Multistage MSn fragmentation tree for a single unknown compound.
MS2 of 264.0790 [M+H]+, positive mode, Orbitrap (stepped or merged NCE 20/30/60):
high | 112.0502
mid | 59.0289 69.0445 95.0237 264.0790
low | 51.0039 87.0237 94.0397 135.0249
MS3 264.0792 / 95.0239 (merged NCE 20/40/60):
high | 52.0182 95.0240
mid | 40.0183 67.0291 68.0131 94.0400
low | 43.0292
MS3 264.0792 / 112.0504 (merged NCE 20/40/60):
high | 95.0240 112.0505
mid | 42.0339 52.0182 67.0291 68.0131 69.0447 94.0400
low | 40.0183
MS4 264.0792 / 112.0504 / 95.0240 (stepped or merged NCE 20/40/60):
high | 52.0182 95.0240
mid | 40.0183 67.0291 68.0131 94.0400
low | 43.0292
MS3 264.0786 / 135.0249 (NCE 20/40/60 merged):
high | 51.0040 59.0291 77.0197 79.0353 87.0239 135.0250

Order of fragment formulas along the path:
C9H12F2N3O4+, minus C5H9F2NO3 gives C4H3N2O+
C9H12F2N3O4+, minus C5H6F2O3 gives C4H6N3O+, minus H3N gives C4H3N2O+
C9H12F2N3O4+, minus C4H7N3O2 gives C5H5F2O2+
{"formula": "C9H11F2N3O4", "smiles": "OCC1OC(n2ccc(N)nc2=O)C(F)(F)C1O", "name": "gemcitabine"}
